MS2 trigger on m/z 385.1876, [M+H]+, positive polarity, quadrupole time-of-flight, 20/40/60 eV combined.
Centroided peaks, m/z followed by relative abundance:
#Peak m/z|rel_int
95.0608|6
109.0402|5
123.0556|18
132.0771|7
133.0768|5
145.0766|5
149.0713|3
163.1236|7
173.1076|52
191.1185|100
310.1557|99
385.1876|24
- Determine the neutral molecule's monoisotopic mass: 384.1798
- Formula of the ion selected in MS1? C20H25N4O4+
- Major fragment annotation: 310.1557 C18H20N3O2+, 191.1185 C11H15N2O+, 173.1076 C11H13N2+
- Which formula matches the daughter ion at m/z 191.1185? C11H15N2O+
- What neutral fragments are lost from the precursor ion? C2H5NO2 (glycine) to 310.1557
- Provide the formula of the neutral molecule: C20H24N4O4
- How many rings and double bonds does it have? 11
- Functional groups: carboxylic acid; amide; benzene ring; pyrazole
- Structure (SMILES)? C(=O)(O)CNC(=O)c1ccc(NC(=O)c2cn(C)nc2C2CCCCC2)cc1
